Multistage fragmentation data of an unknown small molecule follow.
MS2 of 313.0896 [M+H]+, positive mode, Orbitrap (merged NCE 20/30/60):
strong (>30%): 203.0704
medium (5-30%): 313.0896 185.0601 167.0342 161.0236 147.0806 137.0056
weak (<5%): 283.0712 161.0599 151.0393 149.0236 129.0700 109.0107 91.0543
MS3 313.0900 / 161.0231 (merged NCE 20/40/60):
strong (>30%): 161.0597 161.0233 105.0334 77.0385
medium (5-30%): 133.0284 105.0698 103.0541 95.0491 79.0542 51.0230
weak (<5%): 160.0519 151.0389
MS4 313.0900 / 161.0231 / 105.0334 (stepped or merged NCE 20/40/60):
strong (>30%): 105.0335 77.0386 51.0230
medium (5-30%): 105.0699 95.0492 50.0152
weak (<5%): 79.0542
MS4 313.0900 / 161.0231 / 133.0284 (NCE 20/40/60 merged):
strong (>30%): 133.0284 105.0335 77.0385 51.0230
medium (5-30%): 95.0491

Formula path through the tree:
C18H17O3S+, minus C9H12S gives C9H5O3+, minus C2O2 gives C7H5O+
C18H17O3S+, minus C9H12S gives C9H5O3+, minus CO gives C8H5O2+
formula: C18H16O3S
smiles: CC1(C)C=Cc2c(ccc(C(=O)C=Cc3cccs3)c2O)O1
name: SYP-5
